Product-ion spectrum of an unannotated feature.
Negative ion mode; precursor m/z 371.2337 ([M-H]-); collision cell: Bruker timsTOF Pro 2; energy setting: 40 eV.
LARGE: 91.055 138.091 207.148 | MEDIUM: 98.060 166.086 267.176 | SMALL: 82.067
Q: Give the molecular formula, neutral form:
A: C22H32N2O3
Q: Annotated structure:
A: CC(=O)NC1(C(=O)N2CCC(OCCc3ccccc3)CC2)CCCCC1
